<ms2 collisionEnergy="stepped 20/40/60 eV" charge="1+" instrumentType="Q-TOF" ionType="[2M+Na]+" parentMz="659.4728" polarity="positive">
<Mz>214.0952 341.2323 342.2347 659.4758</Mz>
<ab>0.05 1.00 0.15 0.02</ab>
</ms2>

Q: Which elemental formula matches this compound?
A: C18H30N4O
Q: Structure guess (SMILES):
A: CC(C)N(CC1CCC1)C(=O)NCc1ccn(C2CCCC2)n1
